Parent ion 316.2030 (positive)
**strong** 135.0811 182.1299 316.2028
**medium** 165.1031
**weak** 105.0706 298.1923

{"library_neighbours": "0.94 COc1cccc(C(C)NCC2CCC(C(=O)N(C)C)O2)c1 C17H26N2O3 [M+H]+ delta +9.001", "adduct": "[M+H]+", "formula": "C18H25N3O2", "precursor_ion": "C18H26N3O2+", "fragments": "298.1923 C18H24N3O+, 182.1299 C9H16N3O+, 165.1031 C9H13N2O+, 135.0811 C9H11O+", "rdbe": "8", "groups": "alcohol; secondary amine; benzene ring", "smiles": "Cc1nnc(CC2CCC(NC(C)c3cccc(CO)c3)C2)o1", "instrument": "Bruker timsTOF Pro 2", "collision_energy": "20 eV", "ccs": "174.9"}
